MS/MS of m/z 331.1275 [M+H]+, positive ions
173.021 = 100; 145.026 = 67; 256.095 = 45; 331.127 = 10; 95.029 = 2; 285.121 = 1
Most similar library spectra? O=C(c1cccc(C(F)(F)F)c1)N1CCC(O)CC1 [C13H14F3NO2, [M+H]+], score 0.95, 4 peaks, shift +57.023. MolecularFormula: C15H17F3N2O3. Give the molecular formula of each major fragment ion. 256.095 C13H13F3NO+; 173.021 C8H4F3O+; 145.026 C7H4F3+. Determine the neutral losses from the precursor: C2H5NO2 (glycine) to 256.095. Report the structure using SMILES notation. CC1(NCC(=O)O)CCN(C(=O)c2cccc(C(F)(F)F)c2)C1. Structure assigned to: 2-({3-methyl-1-[3-(trifluoromethyl)benzoyl]pyrrolidin-3-yl}amino)acetic acid. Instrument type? Bruker timsTOF Pro 2. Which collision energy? stepped 20/40/60 eV. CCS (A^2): 175.8.
